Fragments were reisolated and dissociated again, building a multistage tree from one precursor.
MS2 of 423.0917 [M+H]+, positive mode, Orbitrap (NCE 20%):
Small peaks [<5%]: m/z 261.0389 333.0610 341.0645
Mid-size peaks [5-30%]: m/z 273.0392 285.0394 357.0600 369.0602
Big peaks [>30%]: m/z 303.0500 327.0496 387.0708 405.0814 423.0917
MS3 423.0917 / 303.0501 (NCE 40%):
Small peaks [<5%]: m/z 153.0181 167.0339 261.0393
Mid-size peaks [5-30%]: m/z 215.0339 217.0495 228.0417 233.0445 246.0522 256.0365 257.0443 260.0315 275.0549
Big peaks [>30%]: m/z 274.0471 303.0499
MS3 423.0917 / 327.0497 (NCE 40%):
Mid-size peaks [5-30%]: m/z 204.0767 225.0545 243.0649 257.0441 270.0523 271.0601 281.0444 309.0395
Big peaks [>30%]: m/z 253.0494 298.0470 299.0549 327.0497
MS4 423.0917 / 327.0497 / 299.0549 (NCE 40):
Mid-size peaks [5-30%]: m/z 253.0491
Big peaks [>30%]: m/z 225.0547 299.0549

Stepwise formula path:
C19H19O11+, minus C4H8O4 gives C15H11O7+
C19H19O11+, minus C2H8O4 gives C17H11O7+, minus CO gives C16H11O6+
Top-ranked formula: C19H18O11. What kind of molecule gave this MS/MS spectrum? Benzopyrans / 1-benzopyrans. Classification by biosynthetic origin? Shikimates and Phenylpropanoids; Xanthones. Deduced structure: c1(O)cc(O)c(C2OC(CO)C(O)C(O)C2O)c2oc3cc(O)c(O)cc3c(=O)c12. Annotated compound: Isomangiferin.
